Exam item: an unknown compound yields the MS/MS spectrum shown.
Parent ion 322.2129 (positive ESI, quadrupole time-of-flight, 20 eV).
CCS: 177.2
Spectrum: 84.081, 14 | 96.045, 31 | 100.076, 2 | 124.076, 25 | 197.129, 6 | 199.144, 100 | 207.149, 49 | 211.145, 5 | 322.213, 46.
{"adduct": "[M+H]+", "formula": "C17H27N3O3", "smiles": "CCc1noc(C)c1CN1CCCCC1C(=O)N1CCOCC1"}
